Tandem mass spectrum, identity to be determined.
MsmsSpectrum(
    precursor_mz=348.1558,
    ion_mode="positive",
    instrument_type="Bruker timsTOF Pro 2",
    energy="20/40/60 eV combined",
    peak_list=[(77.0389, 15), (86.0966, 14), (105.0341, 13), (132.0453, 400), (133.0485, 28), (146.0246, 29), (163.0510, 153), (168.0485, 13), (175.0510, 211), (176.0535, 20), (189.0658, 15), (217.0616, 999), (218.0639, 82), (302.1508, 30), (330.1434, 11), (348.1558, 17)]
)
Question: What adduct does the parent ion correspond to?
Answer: [M+H]+
Question: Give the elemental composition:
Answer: C17H21N3O5
Question: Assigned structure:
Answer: c1cccc2c1c(=O)[nH]c(=O)n2CCC(=O)NC(CCCC)C(=O)O
Question: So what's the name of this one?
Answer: 2-[3-(2,4-dioxo-1,2,3,4-tetrahydroquinazolin-1-yl)propanamido]hexanoic acid
